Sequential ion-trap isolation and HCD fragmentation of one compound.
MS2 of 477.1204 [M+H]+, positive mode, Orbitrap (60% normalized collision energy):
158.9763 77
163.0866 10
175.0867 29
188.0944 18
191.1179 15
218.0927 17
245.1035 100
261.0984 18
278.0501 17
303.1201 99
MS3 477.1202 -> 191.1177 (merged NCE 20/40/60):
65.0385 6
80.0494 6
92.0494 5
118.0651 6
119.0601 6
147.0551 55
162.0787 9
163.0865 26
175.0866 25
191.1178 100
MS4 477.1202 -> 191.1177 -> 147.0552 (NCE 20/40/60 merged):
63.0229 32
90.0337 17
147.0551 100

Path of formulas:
C21H23Cl2N6O3+ -(C10H8Cl2N4O2)-> C11H15N2O+ -(C3H8)-> C8H7N2O+
Formula: C21H22Cl2N6O3
Smiles: CCN(CC)c1ccc(C=NNC(=O)c2nonc2N)c(OCc2ccc(Cl)cc2Cl)c1
